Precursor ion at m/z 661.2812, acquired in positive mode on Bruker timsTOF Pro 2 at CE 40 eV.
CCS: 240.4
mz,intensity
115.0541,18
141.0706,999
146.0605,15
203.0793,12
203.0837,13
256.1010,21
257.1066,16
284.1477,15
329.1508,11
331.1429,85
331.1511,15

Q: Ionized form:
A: [2M+H]+
Q: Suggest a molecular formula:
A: C21H18N2O2
Q: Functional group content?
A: amide; lactam; benzene ring
Q: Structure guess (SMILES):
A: c1ccc2cc(CNC(=O)C3CC(=O)Nc4ccccc43)ccc2c1
